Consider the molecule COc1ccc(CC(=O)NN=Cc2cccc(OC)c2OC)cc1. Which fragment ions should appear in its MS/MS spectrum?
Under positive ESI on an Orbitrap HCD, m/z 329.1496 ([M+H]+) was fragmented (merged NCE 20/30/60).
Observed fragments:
S (over 30%): 121.0645 [C8H9O+]	164.0704 [C9H10NO2+]	181.0971 [C9H13N2O2+]	329.1491 [C18H21N2O4+]. M (5 to 30%): 91.0539 [C7H7+]	109.0645 [C7H9O+]	122.0359 [C7H6O2+]	136.0516 [C8H8O2+]	136.0754 [C8H10NO+]	137.0594 [C8H9O2+]	149.0468 [C8H7NO2+]. W (up to 5%): 95.0487 [C6H7O+].
